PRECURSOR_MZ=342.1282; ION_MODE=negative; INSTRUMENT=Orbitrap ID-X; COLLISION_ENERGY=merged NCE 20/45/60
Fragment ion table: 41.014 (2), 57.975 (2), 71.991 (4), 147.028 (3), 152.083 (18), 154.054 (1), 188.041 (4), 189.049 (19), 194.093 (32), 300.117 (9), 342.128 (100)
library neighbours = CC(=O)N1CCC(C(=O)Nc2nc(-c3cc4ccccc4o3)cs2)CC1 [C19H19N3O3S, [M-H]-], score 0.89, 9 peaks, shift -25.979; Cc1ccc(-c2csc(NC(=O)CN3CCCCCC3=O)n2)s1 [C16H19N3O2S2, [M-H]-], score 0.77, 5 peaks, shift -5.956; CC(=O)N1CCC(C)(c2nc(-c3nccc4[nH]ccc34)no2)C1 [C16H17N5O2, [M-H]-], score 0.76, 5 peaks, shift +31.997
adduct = [M-H]-
neutral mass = 343.1354
formula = C18H21N3O2S
groups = amide, benzene ring, piperidine, thiazole
smiles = CC(=O)N1CCC(C(=O)Nc2nc(-c3ccccc3C)cs2)CC1
